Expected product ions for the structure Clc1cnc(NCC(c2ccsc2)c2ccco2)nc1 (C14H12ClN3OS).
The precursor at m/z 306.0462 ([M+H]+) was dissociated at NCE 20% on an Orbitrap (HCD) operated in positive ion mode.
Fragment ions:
MZ,Relative intensity,annotation
115.0541,2,
130.0166,6,C4H5ClN3+
142.0166,100,C5H5ClN3+
149.0419,6,C9H9S+
165.0369,5,C9H9OS+
177.0369,26,C10H9OS+
238.0201,8,C10H9ClN3S+
